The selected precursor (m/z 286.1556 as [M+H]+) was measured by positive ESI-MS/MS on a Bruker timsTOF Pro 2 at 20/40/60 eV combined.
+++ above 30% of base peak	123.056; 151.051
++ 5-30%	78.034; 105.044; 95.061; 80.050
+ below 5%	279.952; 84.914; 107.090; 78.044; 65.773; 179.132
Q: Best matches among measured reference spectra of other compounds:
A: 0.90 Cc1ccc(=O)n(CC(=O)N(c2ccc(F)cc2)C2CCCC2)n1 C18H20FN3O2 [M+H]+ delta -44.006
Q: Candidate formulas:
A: C10H25Cl2N5 (-1.3 ppm), C16H19N3O2 (+2.1 ppm), C13H23N3O2S (-9.7 ppm), C10H24ClN3O4 (+9.8 ppm); 21 CHNOPSFCl formulas within 10 ppm
Q: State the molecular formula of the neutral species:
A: C16H19N3O2
Q: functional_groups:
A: amide, benzene ring
Q: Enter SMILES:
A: Cc1ccc(=O)n(CC(=O)Nc2ccc(C(C)C)cc2)n1
Q: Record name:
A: 2-(3-methyl-6-oxo-1,6-dihydropyridazin-1-yl)-N-[4-(propan-2-yl)phenyl]acetamide
